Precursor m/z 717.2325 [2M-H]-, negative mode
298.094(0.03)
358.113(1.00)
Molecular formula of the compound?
C14H16F3N5O3
Annotated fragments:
358.113 C14H15F3N5O3-
Instrument:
Bruker timsTOF Pro 2
Which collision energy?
40 eV
Collision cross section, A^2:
256.9
